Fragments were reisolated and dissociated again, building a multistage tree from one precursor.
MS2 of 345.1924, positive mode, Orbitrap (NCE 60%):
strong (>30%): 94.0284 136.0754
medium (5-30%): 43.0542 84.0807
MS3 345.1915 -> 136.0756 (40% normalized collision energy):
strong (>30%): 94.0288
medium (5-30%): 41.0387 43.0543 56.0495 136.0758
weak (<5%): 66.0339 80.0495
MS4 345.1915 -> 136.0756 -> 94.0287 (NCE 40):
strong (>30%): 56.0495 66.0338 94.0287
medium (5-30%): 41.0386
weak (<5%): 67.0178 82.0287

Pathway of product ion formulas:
C18H25N4O3+ -(C10H15N3O2)-> C8H10NO+ -(C3H6)-> C5H4NO+
1. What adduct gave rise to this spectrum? [M+H]+
2. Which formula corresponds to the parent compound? C18H24N4O3
3. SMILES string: CCCn1cccc1C(=O)N1CCC2CCC21c1nnc(COC)o1
